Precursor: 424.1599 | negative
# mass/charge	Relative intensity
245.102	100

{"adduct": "[M-H]-", "candidate_formulas": "C19H22F3N5O3 (-0.7 ppm), C11H26F3N7O5S (+0.8 ppm), C15H31Cl2F2N3O4 (+2.8 ppm), C27H24ClN3 (+3.1 ppm); 77 CHNOPSFCl formulas within 5 ppm", "formula": "C19H22F3N5O3", "fragments": "245.102 C10H12F3N4-", "smiles": "COc1ccc(NC(=O)N2CCC(Nc3cc(C(F)(F)F)ncn3)CC2)cc1OC", "instrument": "Orbitrap ID-X", "collision_energy": "NCE 15%"}
